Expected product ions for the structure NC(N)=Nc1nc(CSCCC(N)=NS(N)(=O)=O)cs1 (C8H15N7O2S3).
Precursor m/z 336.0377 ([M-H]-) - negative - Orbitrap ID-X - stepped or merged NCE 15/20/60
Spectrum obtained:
**Intense [over 30%]** 148.018 [C3H6N3O2S-]	94.992	187.012 [C5H7N4S2-]
**Moderate [5 to 30%]** 77.965 [NO2S-]	111.002 [C4H3N2S-]	240.038 [C8H10N5S2-]	57.975	103.033 [C3H7N2S-]
**Faint [up to 5%]** 336.038 [C8H14N7O2S3-]	257.064 [C8H13N6S2-]	83.036	58.996 [C2H3S-]
